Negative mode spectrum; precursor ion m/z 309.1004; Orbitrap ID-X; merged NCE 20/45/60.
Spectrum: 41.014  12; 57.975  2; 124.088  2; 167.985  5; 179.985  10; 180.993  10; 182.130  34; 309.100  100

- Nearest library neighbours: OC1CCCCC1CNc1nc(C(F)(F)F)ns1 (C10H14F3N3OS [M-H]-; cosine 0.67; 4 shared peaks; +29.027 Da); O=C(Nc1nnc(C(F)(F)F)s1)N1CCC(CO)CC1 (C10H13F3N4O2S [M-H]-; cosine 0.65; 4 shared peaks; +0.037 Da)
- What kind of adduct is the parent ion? [M-H]-
- Neutral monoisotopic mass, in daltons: 310.1075
- Suggest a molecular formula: C11H17F3N4OS
- What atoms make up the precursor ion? C11H16F3N4OS-
- Which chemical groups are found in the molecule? tertiary amine, morpholine, trifluoromethyl
- Annotated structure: CC1(C)CN(CCNc2nc(C(F)(F)F)ns2)CCO1
